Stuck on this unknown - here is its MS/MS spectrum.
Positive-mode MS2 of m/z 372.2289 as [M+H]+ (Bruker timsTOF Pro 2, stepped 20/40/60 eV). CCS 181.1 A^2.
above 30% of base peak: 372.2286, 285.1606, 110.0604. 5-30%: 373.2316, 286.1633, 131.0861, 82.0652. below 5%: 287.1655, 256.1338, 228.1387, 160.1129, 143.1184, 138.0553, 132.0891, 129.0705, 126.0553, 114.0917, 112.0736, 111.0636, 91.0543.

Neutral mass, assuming [M+H]+: 372.2289 - 1.0073 = 371.2216 Da.
42 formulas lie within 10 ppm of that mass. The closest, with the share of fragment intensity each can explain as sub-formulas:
C21H29N3O3 +2.0 ppm, 79%
C15H30N7O2P +4.8 ppm, 77%
C14H26FN9O2 +6.1 ppm, 78%
C17H25N9O +9.2 ppm, 76%
Formula C21H29N3O3 matches the most product ion signal (+2.0 ppm, 9 rings plus double bonds).
Assigned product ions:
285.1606 C17H21N2O2+, loss of morpholine (C4H9NO)
160.1129 C11H14N+, loss of C10H16N2O3
131.0861 C10H11+, loss of C11H19N3O3
114.0917 C6H12NO+, loss of C15H18N2O2
110.0604 C6H8NO+, loss of C15H22N2O2
91.0543 C7H7+, loss of C14H23N3O3; benzyl/tropylium
82.0652 C5H8N+, loss of C16H22N2O3
All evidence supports C21H29N3O3 with the connectivity O=C1CC(C(=O)N2CCCC2c2ccccc2)CN1CCN1CCOCC1.
